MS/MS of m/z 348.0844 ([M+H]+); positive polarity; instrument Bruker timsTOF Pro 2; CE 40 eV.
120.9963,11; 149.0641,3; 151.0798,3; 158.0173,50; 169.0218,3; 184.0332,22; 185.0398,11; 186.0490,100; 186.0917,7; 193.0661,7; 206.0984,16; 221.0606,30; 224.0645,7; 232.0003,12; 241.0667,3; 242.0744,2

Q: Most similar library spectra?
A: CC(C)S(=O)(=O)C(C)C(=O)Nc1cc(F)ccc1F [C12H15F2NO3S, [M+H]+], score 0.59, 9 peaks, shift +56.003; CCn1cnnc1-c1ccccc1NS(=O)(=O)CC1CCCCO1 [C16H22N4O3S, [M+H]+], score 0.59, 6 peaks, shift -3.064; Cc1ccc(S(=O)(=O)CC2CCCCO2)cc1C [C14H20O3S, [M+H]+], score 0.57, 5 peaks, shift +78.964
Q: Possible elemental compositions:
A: C11H12F3N7OS (-1.4 ppm), C15H19ClFNO3S (+3.8 ppm), C17H18NO3PS (+7.6 ppm); 97 CHNOPSFCl formulas within 10 ppm
Q: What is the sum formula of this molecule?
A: C15H19ClFNO3S
Q: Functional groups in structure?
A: amide; sulfone; benzene ring; aryl fluoride; aryl chloride
Q: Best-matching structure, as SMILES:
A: c12cc(Cl)cc(F)c1N(C(=O)C(C)S(=O)(=O)C(C)C)CCC2
